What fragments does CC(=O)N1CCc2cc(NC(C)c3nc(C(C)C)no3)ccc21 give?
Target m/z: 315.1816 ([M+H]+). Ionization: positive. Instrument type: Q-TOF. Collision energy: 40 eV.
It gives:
118.0652/102 = C8H8N+
119.0734/317 = C8H9N+
132.0814/23 = C9H10N+
133.0767/151 = C8H9N2+
133.0893/21 = C9H11N+
134.0845/320 = C8H10N2+
144.0814/137 = C10H10N+
159.0927/54 = C10H11N2+
160.0765/73 = C10H10NO+
160.0996/89 = C10H12N2+
161.0831/63
161.1080/268 = C10H13N2+
176.0957/78 = C10H12N2O+
186.0925/30 = C12H12NO+
201.1025/127 = C12H13N2O+
203.1186/999 = C12H15N2O+
Ion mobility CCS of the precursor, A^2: 185.6
